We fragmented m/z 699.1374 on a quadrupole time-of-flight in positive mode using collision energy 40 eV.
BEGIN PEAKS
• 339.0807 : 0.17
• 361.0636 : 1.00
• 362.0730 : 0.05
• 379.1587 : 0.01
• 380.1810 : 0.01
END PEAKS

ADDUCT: [2M+Na]+
FORMULA: C15H15FN2O4S
